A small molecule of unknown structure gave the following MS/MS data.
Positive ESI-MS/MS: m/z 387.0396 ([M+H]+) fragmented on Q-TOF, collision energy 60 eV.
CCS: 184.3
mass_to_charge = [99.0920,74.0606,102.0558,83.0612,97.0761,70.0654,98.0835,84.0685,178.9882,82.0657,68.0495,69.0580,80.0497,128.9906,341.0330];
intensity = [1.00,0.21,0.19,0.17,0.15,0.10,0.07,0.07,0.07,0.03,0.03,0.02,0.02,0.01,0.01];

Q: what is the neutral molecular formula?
C13H14ClF3N2O4S
Putative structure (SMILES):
O=C(O)CN1CCN(S(=O)(=O)c2cc(C(F)(F)F)ccc2Cl)CC1
What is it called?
2-{4-[2-chloro-5-(trifluoromethyl)benzenesulfonyl]piperazin-1-yl}acetic acid
